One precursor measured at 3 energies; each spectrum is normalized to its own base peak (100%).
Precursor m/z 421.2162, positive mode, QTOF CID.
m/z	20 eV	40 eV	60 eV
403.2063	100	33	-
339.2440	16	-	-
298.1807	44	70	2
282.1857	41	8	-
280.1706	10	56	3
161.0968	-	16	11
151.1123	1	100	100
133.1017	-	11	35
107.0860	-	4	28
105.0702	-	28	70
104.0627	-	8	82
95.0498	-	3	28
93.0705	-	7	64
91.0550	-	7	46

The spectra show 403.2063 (C22H31N2O3S+) as the strongest signal at low energy, with 151.1123 (C10H15O+) taking its place at high energy.
1. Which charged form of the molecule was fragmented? [M+H]+
2. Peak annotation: 403.2063 C22H31N2O3S+; 298.1807 C19H24NO2+; 282.1857 C19H24NO+; 280.1706 C19H22NO+; 161.0968 C11H13O+; 151.1123 C10H15O+; 133.1017 C10H13+; 107.0860 C8H11+
3. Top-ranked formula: C22H32N2O4S
4. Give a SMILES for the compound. CC(C)NS(=O)(=O)Cc1ccc(CNC(=O)C23CC4CC(CC(O)(C4)C2)C3)cc1
